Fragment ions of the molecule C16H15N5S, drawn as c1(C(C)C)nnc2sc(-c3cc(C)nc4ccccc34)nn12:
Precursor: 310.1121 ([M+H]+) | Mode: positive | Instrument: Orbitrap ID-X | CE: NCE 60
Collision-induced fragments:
big peaks (over 30%): 169.0762, 187.0452, 198.0248 | mid-size peaks (5 to 30%): 115.0543, 116.0496, 130.0652 [C9H8N+], 140.0496 [C10H6N+], 142.0653 [C10H8N+], 143.0730 [C10H9N+], 155.0604, 172.0217, 173.0712, 182.0714, 186.0374, 197.0170, 212.0405
